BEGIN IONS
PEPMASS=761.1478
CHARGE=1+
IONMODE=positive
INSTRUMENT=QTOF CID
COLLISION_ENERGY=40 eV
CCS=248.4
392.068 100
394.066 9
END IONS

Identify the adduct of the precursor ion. [2M+Na]+
Exact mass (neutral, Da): 369.0783
Formula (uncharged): C18H15N3O4S
Annotated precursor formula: C36H30N6NaO8S2+
